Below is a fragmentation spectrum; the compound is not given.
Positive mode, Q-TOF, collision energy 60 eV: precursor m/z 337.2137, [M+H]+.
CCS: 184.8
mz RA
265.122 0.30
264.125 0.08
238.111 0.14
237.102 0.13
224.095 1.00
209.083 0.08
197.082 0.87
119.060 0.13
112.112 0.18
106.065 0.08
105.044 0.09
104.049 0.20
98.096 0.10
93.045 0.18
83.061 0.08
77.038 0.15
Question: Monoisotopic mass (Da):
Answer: 336.2062
Question: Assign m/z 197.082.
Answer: C11H9N4+
Question: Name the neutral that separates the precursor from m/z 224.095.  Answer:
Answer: C7H15N
Question: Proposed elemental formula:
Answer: C19H24N6
Question: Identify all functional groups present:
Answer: tertiary amine; aniline nitrogen; benzene ring; pyrrolidine
Question: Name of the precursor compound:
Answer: N,N-diethyl-1-{3-phenyl-[1,2,4]triazolo[4,3-b]pyridazin-6-yl}pyrrolidin-3-amine
Question: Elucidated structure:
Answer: CCN(CC)C1CCN(c2ccc3nnc(-c4ccccc4)n3n2)C1
